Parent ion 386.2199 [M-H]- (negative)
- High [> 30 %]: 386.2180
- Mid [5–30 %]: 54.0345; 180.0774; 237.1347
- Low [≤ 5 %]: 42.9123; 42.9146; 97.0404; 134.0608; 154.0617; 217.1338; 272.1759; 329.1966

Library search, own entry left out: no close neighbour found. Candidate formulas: C20H29N5O3 (+0.4 ppm), C13H35ClN7O2P (-1.7 ppm), C15H32F3N5OS (-2.0 ppm), C14H35Cl2N7O (-2.2 ppm); 23 CHNOPSFCl formulas within 5 ppm. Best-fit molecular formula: C20H29N5O3. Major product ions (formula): 237.1347 C11H17N4O2-; 180.0774 C8H10N3O2-; 54.0345 C3H4N-. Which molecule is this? urapidil. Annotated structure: COc1ccccc1N1CCN(CCCNc2cc(=O)n(C)c(=O)n2C)CC1. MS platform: Orbitrap ID-X. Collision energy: NCE 20/45/60 merged.
